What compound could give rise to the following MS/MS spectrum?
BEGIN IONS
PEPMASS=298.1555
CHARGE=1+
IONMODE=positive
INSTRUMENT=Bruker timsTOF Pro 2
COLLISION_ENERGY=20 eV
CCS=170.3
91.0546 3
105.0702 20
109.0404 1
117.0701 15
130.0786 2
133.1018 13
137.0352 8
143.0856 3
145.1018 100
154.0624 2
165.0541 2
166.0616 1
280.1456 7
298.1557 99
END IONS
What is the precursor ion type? [M+H]+. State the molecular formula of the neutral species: C17H19N3O2. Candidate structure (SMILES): CCC1c2ccccc2CCN1C(=O)c1ccc(OC)nn1.
